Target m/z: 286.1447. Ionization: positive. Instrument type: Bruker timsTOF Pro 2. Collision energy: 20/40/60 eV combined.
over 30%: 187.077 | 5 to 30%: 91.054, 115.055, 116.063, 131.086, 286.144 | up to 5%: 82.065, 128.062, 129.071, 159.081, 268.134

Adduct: [M+H]+
Formula: C17H19NO3
Groups: amide, alcohol, benzene ring, furan, alkyne
Smiles: C#CCC(CO)NC(=O)c1oc2c(C)ccc(C)c2c1C
